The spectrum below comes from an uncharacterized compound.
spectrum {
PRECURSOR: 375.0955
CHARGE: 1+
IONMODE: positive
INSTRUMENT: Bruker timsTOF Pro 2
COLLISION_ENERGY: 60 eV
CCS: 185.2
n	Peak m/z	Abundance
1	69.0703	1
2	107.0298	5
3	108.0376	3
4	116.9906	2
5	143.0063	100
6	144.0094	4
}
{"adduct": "[M+H]+", "formula": "C16H20ClFN2O3S", "smiles": "O=C(Cc1c(F)cccc1Cl)N1CC(S(=O)(=O)NC2CCCC2)C1"}
